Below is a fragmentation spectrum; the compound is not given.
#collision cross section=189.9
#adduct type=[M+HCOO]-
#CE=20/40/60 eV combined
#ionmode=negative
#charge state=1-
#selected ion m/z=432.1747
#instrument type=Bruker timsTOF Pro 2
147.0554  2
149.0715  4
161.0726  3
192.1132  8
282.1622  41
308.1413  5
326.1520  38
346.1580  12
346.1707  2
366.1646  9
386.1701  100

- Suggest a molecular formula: C18H24F3N3O3
- Canonical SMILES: Cc1nn(CC(F)(F)F)c(C)c1C(C)C(=O)NC1CC2CC(C(=O)O)CC21
